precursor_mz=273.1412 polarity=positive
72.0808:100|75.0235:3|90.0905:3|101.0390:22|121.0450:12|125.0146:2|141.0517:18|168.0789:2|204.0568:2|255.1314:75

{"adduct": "[M+H]+", "formula": "C13H18F2N2O2", "fragments": "255.1314 C13H17F2N2O+; 141.0517 C8H7F2+; 121.0450 C8H6F+; 101.0390 C8H5+; 90.0905 C4H12NO+; 75.0235 C6H3+; 72.0808 C4H10N+", "smiles": "c1(F)ccc(F)c(CCNC(=O)NCC(C)(C)O)c1", "instrument": "Bruker timsTOF Pro 2", "collision_energy": "stepped 20/40/60 eV", "ccs": "158.9"}
